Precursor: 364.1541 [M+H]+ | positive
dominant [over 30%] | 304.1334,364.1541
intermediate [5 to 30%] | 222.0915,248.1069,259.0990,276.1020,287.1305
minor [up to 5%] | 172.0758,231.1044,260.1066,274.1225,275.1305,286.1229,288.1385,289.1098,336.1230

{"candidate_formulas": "C22H21NO4 (-0.6 ppm), C9H24Cl2FN9O (+0.9 ppm), C13H27ClFNO7 (+2.2 ppm), C13H20F3N7S (+4.2 ppm); 38 CHNOPSFCl formulas within 5 ppm", "formula": "C22H21NO4", "smiles": "c1(-c2ccc3c(c2)CCCO3)c(C(O)C(=O)OC)c(C)nc2ccccc12", "name": "methyl 2-(4-(chroman-6-yl)-2-methylquinolin-3-yl)-2-hydroxyacetate", "instrument": "Orbitrap ID-X", "collision_energy": "stepped or merged NCE 20/60"}
